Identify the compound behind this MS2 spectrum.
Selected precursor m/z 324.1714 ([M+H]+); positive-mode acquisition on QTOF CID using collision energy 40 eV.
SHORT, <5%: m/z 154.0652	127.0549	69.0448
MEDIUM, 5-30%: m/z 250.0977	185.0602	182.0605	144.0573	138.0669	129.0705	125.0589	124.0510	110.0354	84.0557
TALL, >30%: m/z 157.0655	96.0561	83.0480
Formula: C19H21N3O2
Smiles: O=C(COc1cccc2ccccc12)Nc1ccnn1CC(C)C
